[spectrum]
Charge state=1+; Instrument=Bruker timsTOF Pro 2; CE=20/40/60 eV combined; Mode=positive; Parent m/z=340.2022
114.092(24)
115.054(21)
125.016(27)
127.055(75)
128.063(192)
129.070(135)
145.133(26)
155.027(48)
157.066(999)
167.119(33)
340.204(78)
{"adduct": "[M+H]+", "neutral_mass": "339.1947", "precursor_ion": "C20H26N3O2+", "fragments": "167.119 C9H15N2O+, 157.066 C11H9O+, 129.070 C10H9+, 128.063 C10H8+, 127.055 C10H7+", "formula": "C20H25N3O2", "rdbe": "10", "groups": "tertiary amine, urea, benzene ring, pyrrolidine, furan", "smiles": "CN1C2CCC1CN(C(=O)NC(c1ccccc1)c1ccco1)CC2"}
